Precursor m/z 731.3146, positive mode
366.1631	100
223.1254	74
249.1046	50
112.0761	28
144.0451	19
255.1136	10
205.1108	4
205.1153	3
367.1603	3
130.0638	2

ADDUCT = [2M+H]+
FORMULA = C21H20FN3O2
SMILES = O=C(Nc1ccc(F)cc1)C1CCN(C(=O)c2cc3ccccc3[nH]2)CC1
INSTRUMENT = Bruker timsTOF Pro 2
COLLISION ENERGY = 40 eV
CCS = 265.0
